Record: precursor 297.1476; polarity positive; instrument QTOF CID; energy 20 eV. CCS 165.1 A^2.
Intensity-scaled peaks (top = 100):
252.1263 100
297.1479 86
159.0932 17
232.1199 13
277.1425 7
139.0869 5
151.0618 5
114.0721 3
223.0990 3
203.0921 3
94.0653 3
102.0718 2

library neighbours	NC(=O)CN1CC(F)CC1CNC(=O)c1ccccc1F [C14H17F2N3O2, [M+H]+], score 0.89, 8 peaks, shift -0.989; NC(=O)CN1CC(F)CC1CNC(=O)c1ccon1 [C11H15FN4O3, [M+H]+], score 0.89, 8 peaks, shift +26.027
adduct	[M+H]+
formula	C12H17FN6O2
precursor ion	C12H18FN6O2+
fragments	277.1425 C12H17N6O2+, 252.1263 C11H15FN5O+, 159.0932 C7H12FN2O+
smiles	NC(=O)CN1CC(F)CC1CNC(=O)c1nccnc1N
